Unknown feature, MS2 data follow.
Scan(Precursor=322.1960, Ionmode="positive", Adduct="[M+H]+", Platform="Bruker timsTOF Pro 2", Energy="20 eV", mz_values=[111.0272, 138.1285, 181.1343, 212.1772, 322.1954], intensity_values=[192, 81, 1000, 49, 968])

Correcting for [M+H]+, the parent compound comes out at 322.1960 - 1.0073 = 321.1887 Da.
Candidates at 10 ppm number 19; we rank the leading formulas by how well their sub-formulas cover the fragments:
C14H28FN3O2S +0.3 ppm, 100%
C17H27N3OS +3.9 ppm, 100%
C10H24FN9S +8.7 ppm, 96%
C14H23N7O2 -8.1 ppm, 85%
Candidate C17H27N3OS preferred (+3.9 ppm, RDBE 6); candidates such as C14H28FN3O2S achieve the same coverage only with more heteroatom kinds.
Product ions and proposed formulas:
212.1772 C11H22N3O+, loss of C6H6S
181.1343 C10H17N2O+, loss of C7H11NS
138.1285 C9H16N+, loss of C8H12N2OS
111.0272 C6H7S+, loss of C11H21N3O
Fragment-to-structure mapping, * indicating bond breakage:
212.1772 *N(C)C(=O)NC1CCN(CC(=C)C)CC1
181.1343 *C(=O)NC1CCN(CC(=C)C)CC1
138.1285 *C1CCN(CC(=C)C)CC1
111.0272 *Cc1ccc(C)s1
Compound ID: 3-methyl-1-[1-(2-methylprop-2-en-1-yl)piperidin-4-yl]-3-[(5-methylthiophen-2-yl)methyl]urea; molecular formula C17H27N3OS; SMILES C=C(C)CN1CCC(NC(=O)N(C)Cc2ccc(C)s2)CC1
